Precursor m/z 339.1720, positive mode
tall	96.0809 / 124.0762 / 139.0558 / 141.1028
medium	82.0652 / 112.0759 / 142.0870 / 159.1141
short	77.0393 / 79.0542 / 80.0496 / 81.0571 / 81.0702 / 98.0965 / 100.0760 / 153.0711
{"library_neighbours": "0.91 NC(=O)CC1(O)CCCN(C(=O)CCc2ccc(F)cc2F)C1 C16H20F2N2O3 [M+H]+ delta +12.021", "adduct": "[M+H]+", "neutral_mass": "338.1642", "candidate_formulas": "C17H23FN2O4 (+1.6 ppm), C13H22N8OS (+2.9 ppm), C16H28ClFO4 (-3.8 ppm), C25H22O (-6.9 ppm), C14H23N6O2P (+8.0 ppm); 44 CHNOPSFCl formulas within 10 ppm", "formula": "C17H23FN2O4", "smiles": "COc1ccc(CCC(=O)N2CCCC(O)(CC(N)=O)C2)cc1F", "name": "2-{1-[3-(3-fluoro-4-methoxyphenyl)propanoyl]-3-hydroxypiperidin-3-yl}acetamide", "instrument": "Bruker timsTOF Pro 2", "collision_energy": "40 eV", "ccs": "169.3"}
